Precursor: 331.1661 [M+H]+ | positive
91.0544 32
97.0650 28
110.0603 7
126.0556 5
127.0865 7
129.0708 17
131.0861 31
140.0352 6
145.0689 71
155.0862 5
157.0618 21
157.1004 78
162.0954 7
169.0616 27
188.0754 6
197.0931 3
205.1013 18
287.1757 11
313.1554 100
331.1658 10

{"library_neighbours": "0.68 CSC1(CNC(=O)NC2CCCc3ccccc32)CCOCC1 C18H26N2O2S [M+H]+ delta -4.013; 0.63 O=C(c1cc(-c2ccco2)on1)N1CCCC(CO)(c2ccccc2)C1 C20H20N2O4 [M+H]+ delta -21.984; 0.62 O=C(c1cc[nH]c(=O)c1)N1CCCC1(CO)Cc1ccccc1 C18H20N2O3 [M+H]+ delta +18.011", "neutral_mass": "330.1580", "formula": "C18H22N2O4", "diagnostic_ions": "91.0544 = benzyl/tropylium", "name": "{2-benzyl-1-[5-(methoxymethyl)-1,2-oxazole-3-carbonyl]pyrrolidin-2-yl}methanol", "smiles": "COCc1cc(C(=O)N2CCCC2(CO)Cc2ccccc2)no1", "instrument": "Bruker timsTOF Pro 2", "collision_energy": "20 eV", "ccs": "177.1"}
